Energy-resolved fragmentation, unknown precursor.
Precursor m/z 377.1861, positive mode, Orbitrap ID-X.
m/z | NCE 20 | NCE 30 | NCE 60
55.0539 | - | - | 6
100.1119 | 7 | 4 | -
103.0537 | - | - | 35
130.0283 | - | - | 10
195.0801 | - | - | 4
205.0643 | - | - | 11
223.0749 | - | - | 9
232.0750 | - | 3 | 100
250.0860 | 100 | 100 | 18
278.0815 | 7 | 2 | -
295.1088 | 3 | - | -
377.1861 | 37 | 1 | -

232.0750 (C16H10NO+) becomes the base peak at high energy, while 250.0860 (C16H12NO2+) holds that role at low energy.
1. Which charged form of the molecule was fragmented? [M+H]+
2. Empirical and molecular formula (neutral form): C23H24N2O3
3. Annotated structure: O=C(NC1CCCCC1)C(Cc1ccccc1)N1C(=O)c2ccccc2C1=O
